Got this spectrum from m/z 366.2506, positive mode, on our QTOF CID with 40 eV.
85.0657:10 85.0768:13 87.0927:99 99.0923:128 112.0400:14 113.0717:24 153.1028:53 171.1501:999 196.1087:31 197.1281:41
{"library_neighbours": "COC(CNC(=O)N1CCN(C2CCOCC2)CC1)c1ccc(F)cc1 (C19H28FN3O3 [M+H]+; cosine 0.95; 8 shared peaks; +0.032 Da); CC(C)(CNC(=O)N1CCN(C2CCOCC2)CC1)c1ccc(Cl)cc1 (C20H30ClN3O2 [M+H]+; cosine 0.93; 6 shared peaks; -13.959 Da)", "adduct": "[M+H]+", "neutral_mass": "365.2427", "candidate_formulas": "C18H31N5O3 (+1.7 ppm), C17H36ClN3O3 (-3.3 ppm), C18H34ClF2N3 (+6.5 ppm); 17 CHNOPSFCl formulas within 10 ppm", "formula": "C18H31N5O3", "fragments": "197.1281 C10H17N2O2+, 171.1501 C9H19N2O+, 153.1028 C8H13N2O+, 99.0923 C5H11N2+, 87.0927 C4H11N2+", "rdbe": "6", "smiles": "CC(C)c1noc(CCCNC(=O)N2CCN(C3CCOCC3)CC2)n1"}
